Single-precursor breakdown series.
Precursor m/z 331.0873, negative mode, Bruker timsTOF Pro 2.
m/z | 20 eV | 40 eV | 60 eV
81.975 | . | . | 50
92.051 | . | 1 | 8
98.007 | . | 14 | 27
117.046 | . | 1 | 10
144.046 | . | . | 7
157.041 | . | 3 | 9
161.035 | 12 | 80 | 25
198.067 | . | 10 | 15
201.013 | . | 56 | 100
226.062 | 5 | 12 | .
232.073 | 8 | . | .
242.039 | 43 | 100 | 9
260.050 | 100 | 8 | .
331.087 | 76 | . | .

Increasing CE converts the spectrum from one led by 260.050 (C12H10N3O2S-) to one led by 201.013 (C10H5N2OS-).
Question: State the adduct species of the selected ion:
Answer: [M-H]-
Question: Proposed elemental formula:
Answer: C15H16N4O3S
Question: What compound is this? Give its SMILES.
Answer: Cc1nc(C(=O)Nc2ccccc2C(=O)NCCC(N)=O)cs1
